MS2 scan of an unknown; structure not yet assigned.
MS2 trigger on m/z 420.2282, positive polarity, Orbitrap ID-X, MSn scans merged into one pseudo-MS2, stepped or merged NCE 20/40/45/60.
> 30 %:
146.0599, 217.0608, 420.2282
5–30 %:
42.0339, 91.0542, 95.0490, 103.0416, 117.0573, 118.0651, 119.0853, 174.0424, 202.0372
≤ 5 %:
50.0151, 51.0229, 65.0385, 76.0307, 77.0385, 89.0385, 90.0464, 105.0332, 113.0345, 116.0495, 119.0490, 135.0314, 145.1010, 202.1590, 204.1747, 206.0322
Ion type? [M+H]+
Monoisotopic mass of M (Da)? 419.2209
Which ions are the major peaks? 217.0608 C11H9N2O3+; 146.0599 C9H8NO+; 118.0651 C8H8N+
What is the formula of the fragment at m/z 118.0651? C8H8N+
What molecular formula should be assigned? C25H29N3O3
Best-matching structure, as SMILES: Cc1ccc(CC2CCN(C(=O)c3ccc(C4(C)NC(=O)NC4=O)cc3)CC2)cc1C
